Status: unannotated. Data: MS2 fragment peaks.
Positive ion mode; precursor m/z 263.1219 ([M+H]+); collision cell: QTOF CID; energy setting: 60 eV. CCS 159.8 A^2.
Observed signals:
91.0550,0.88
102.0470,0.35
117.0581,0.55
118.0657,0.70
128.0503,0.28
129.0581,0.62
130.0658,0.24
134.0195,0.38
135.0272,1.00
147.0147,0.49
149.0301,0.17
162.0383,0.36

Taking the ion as [M+H]+, the neutral mass is 263.1219 - 1.0073 = 262.1146 Da.
Within 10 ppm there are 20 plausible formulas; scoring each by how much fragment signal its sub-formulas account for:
C14H18N2OS +2.4 ppm, 100%
C9H13F3N6 -2.9 ppm, 52%
C7H15FN8S +8.3 ppm, 100%
Peak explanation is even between C14H18N2OS and C7H15FN8S. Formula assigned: C14H18N2OS (+2.4 ppm, RDBE 7).
Given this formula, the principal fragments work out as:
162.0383 C9H8NS+, loss of C5H11NO
149.0301 C8H7NS+, loss of C6H12NO
147.0147 C8H5NS+, loss of C6H14NO
Give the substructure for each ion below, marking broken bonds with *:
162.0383 *c1c[nH]cc1-c1ccc(C)s1
149.0301 *c1ccc(-c2c[nH]cc2*)s1
147.0147 *c1ccc(-c2c[nH]cc2*)s1
Formula C14H18N2OS - structure Cc1ccc(-c2c[nH]cc2C(=O)N(C)C(C)C)s1.
